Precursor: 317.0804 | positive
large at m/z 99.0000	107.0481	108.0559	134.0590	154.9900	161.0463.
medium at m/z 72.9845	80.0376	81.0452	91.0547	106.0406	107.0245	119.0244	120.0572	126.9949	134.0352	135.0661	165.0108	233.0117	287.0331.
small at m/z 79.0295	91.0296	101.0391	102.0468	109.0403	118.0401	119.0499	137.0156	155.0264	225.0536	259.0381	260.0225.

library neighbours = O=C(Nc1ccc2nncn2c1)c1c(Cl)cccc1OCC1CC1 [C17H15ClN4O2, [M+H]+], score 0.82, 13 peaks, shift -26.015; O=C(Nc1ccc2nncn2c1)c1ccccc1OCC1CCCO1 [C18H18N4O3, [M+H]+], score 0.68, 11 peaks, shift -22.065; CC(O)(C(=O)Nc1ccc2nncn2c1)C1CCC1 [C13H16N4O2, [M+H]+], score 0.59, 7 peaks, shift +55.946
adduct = [M+H]+
formula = C15H13ClN4O2
precursor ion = C15H14ClN4O2+
fragments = 161.0463 C7H5N4O+; 154.9900 C7H4ClO2+; 99.0000 C5H4Cl+
rdbe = 11
smiles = CCOc1cc(Cl)ccc1C(=O)Nc1ccc2nncn2c1
instrument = Bruker timsTOF Pro 2
collision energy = 60 eV
ccs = 176.2
